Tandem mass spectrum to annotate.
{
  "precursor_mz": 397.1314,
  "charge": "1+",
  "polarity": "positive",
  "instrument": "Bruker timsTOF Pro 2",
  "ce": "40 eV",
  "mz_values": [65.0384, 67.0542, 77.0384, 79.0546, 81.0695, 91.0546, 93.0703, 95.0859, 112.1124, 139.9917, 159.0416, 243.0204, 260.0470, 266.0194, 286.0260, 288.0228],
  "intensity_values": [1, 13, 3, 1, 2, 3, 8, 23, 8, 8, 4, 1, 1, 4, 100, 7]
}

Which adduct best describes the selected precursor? [M+H]+
Elemental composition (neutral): C18H19F3N4OS
Resolved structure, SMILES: O=C(Nc1nnc(Cc2ccc(C(F)(F)F)cc2)s1)N1CC(CC2CC2)C1
